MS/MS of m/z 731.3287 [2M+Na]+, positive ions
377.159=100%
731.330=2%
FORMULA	C19H22N4O3
FRAGMENTS	377.159 C19H22N4NaO3+
INSTRUMENT	Bruker timsTOF Pro 2
COLLISION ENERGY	20 eV
CCS	282.6
